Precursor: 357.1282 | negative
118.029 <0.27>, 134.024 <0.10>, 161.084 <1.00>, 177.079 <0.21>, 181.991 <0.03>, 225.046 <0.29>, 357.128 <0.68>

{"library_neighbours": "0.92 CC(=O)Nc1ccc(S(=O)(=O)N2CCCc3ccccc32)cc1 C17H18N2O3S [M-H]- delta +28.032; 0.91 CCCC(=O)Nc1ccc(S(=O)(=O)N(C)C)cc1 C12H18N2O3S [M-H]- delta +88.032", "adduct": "[M-H]-", "neutral_mass": "358.1351", "candidate_formulas": "C19H22N2O3S (+1.0 ppm), C16H29ClF2S2 (-3.5 ppm), C21H23ClO3 (+5.3 ppm); 91 CHNOPSFCl formulas within 10 ppm", "formula": "C19H22N2O3S", "fragments": "161.084 C10H11NO-, 118.029 C7H4NO-", "smiles": "c1ccc2c(c1)CCCN2S(=O)(=O)c1ccc(NC(=O)C(C)C)cc1", "instrument": "Bruker timsTOF Pro 2", "collision_energy": "stepped 20/40/60 eV", "ccs": "209.4"}
